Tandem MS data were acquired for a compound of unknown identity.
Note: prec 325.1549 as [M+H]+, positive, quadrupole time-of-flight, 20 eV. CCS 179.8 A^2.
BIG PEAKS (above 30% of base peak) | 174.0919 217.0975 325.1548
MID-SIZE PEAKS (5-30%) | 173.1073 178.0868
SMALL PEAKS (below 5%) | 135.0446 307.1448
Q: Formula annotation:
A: C19H20N2O3
Q: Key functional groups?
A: amide; lactam; benzene ring; furan
Q: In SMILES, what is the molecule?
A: O=C(NCCN1CCc2ccccc2C1=O)c1occ2c1CCC2
